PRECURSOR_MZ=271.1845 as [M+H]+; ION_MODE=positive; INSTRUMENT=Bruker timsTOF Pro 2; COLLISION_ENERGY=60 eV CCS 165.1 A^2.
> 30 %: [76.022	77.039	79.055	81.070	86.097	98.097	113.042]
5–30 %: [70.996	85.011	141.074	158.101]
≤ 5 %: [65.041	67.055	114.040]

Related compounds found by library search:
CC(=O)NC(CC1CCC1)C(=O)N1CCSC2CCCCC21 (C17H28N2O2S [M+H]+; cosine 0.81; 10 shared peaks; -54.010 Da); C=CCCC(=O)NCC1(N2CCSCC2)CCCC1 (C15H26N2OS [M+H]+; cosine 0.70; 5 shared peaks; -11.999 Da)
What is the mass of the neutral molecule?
270.1766
Formula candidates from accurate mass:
C14H26N2OS (+2.4 ppm), C19H23F (-4.3 ppm), C7H23FN8S (+8.1 ppm), C16H24F2O (-8.5 ppm); 8 CHNOPSFCl formulas within 10 ppm
What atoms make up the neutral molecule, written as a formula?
C14H26N2OS
Peak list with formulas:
141.074 C8H13S+, 113.042 C6H9S+, 98.097 C6H12N+, 86.097 C5H12N+, 81.070 C6H9+, 79.055 C6H7+, 77.039 C6H5+, 76.022 C2H6NS+
Which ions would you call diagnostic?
86.097 = leucine/isoleucine immonium
Any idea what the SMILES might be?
CC(C)CC(N)C(=O)N1CCSC2CCCCC21
